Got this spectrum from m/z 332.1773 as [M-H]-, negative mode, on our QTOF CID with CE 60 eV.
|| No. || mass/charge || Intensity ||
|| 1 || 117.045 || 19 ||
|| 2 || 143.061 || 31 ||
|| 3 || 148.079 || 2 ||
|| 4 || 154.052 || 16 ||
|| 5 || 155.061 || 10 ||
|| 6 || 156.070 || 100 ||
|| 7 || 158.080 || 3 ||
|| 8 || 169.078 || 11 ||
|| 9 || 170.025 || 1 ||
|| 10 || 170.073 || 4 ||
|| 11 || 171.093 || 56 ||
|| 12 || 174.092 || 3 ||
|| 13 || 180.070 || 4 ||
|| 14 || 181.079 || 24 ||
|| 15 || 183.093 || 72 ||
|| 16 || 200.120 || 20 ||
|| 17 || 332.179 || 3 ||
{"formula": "C21H23N3O", "smiles": "Cc1ccc(C(=O)N2CCC(c3nc4ccccc4[nH]3)CC2)c(C)c1", "name": "2-[1-(2,4-dimethylbenzoyl)piperidin-4-yl]-1H-1,3-benzodiazole"}
